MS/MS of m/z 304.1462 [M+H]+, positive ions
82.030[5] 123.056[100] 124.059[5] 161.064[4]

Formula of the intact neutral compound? C16H18FN3O2. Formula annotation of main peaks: 161.064 C10H8FN+. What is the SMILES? Cc1c(C(=O)N2CCOC(c3ccc(F)cc3)C2)cnn1C. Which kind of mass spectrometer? Bruker timsTOF Pro 2. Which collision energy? 60 eV. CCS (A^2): 172.5.
